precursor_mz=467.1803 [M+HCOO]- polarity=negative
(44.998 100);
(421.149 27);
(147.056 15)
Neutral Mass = 422.1817
Formula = C22H25F3N2O3
Smiles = Cc1cc(OC2CCN(C(=O)CCc3ccc(C(F)(F)F)cc3)CC2)cc(=O)n1C
Instrument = Orbitrap ID-X
Collision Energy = merged NCE 15/20/60
